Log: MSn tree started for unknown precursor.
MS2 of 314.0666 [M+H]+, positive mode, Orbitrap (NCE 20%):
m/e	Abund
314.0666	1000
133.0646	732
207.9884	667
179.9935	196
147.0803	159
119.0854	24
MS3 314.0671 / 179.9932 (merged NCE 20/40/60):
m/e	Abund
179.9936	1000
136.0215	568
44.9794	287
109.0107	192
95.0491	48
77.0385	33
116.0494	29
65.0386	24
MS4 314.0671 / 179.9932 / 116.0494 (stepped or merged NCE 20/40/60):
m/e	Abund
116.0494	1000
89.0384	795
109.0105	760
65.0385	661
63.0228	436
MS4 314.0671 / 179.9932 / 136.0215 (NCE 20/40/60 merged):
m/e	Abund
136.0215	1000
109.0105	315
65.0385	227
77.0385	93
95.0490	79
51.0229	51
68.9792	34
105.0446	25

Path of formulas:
C17H16NOS2+, minus C9H10O gives C8H6NS2+, minus CS gives C7H6NS+
Q: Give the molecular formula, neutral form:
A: C17H15NOS2
Q: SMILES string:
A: Cc1ccc(C(=O)CSc2nc3ccccc3s2)c(C)c1
Q: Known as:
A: 2-(1,3-benzothiazol-2-ylsulfanyl)-1-(2,4-dimethylphenyl)ethanone
